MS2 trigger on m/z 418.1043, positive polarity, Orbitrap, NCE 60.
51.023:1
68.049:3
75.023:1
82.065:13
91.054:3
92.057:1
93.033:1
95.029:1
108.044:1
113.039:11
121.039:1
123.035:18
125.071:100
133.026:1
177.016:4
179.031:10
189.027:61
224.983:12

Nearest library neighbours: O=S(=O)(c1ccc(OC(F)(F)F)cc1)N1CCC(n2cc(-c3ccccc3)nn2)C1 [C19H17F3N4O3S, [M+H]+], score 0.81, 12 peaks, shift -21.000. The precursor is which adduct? [M+H]+. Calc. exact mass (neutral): 417.0970. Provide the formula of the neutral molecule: C17H18F3N3O4S. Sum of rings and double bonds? 9. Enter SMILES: Cc1cc(C)nc(OC2CCN(S(=O)(=O)c3ccc(OC(F)(F)F)cc3)C2)n1.
